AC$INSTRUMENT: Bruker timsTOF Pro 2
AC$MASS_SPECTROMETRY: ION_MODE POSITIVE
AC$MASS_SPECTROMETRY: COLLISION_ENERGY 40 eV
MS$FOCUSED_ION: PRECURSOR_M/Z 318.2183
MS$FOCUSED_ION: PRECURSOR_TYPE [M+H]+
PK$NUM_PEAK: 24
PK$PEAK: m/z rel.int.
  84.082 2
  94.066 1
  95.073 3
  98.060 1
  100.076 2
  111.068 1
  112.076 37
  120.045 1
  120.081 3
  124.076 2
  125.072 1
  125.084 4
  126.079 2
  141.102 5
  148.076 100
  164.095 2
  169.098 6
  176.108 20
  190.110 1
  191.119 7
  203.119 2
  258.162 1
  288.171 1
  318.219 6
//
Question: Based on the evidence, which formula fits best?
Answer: C18H27N3O2
Question: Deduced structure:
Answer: O=C(c1ccc(N(CC)CC)cc1)N1CCN2CCOCC2C1
Question: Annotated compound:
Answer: N,N-diethyl-4-{octahydropyrazino[2,1-c][1,4]oxazine-8-carbonyl}aniline
